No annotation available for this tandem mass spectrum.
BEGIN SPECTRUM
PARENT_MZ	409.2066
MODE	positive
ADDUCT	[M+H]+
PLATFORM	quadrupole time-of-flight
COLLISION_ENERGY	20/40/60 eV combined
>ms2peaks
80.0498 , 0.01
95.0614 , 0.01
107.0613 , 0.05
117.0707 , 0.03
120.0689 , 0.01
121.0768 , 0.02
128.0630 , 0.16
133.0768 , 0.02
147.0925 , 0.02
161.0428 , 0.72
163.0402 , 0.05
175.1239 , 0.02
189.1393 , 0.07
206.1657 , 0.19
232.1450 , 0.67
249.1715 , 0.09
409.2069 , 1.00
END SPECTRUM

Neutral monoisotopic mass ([M+H]+): 409.2066 - 1.0073 = 408.1993 Da
Accurate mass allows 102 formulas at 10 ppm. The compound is C23H28N4OS (+2.3 ppm, 12 rings plus double bonds).
Fragment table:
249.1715 C13H21N4O+, loss of C10H8S
232.1450 C13H18N3O+, loss of C10H11NS
206.1657 C12H20N3+, loss of C11H9NOS
189.1393 C12H17N2+, loss of C11H12N2OS
161.0428 C10H9S+, loss of C13H20N4O
107.0613 C6H7N2+, loss of C17H22N2OS
Possible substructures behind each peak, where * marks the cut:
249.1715 *NC(=O)NCCC1CCN(c2ccncc2)CC1
232.1450 *C(=O)NCCC1CCN(c2ccncc2)CC1
206.1657 *NCCC1CCN(c2ccncc2)CC1
189.1393 *CCC1CCN(c2ccncc2)CC1
Structure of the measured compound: 3-[1-(1-benzothiophen-2-yl)ethyl]-1-{2-[1-(pyridin-4-yl)piperidin-4-yl]ethyl}urea, C23H28N4OS, CC(NC(=O)NCCC1CCN(c2ccncc2)CC1)c1cc2ccccc2s1.
